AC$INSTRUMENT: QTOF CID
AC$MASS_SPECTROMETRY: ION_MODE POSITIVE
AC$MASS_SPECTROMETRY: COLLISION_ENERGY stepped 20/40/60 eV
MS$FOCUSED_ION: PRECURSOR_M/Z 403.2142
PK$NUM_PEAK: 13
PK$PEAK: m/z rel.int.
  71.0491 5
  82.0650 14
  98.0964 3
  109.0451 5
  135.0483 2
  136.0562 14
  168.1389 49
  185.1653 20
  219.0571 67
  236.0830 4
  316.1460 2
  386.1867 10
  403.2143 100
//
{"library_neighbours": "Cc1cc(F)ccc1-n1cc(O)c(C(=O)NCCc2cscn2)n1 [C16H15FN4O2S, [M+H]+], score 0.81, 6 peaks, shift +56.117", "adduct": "[M+H]+", "neutral_mass": "402.2067", "formula": "C21H27FN4O3", "fragments": "386.1867 C21H25FN3O3+; 219.0571 C11H8FN2O2+; 185.1653 C10H21N2O+; 168.1389 C10H18NO+; 82.0650 C5H8N+", "diagnostic_ions": "109.0451 = fluorobenzyl", "rdbe": "10", "smiles": "Cc1cc(F)ccc1-n1cc(O)c(C(=O)N2CCC(C3OCCCC3N)CC2)n1"}
